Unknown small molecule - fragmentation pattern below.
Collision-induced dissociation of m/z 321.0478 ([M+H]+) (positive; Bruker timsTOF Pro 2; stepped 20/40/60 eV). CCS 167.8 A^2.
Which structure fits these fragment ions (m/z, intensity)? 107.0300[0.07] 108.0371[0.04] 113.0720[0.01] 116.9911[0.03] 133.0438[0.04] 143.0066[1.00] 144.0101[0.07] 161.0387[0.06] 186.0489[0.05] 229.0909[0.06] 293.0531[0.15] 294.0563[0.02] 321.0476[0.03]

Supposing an [M+H]+ ion, M works out to 321.0478 - 1.0073 = 320.0405 Da.
Of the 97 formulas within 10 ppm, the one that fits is C12H14ClFN2O3S (+2.4 ppm, RDBE 6).
Reading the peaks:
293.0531 C11H15ClFN2O2S+, loss of carbon monoxide (CO)
133.0438 C4H9N2OS+, loss of C8H6ClFO2
108.0371 C7H5F+, loss of C5H10ClN2O3S
107.0300 C7H4F+, loss of C5H11ClN2O3S
Fragment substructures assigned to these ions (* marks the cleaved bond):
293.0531 *NCCN(C(*)C)S(=O)(=O)Cc1ccc(F)c(Cl)c1
108.0371 *Cc1ccc(F)c(*)c1
107.0300 *Cc1ccc(F)c(*)c1
Annotated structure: 4-[(3-chloro-4-fluorophenyl)methanesulfonyl]-3-methylpiperazin-2-one (C12H14ClFN2O3S), CC1C(=O)NCCN1S(=O)(=O)Cc1ccc(F)c(Cl)c1
Positional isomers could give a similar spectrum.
